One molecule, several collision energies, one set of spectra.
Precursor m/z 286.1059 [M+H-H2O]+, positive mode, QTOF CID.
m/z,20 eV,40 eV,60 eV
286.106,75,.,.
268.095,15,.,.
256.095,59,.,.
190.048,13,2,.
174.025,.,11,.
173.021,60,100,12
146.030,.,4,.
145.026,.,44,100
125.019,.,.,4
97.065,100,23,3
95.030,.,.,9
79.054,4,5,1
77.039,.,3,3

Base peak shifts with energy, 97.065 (C6H9O+) first, then 145.026 (C7H4F3+) at the top of the ramp.
State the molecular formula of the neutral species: C14H16F3NO3
Top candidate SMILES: O=C(NCC1(O)CCOCC1)c1ccc(C(F)(F)F)cc1
